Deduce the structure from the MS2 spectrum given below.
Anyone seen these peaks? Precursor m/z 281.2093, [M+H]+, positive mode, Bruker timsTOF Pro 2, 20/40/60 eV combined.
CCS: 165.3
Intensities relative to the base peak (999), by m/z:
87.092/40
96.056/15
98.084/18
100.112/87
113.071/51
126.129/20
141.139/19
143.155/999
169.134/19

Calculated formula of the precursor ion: C13H25N6O+
Give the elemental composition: C13H24N6O
What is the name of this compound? 4-methyl-N-[(1-methyl-1H-1,2,4-triazol-3-yl)methyl]-2-(propan-2-yl)piperazine-1-carboxamide
Please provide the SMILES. CC(C)C1CN(C)CCN1C(=O)NCc1ncn(C)n1
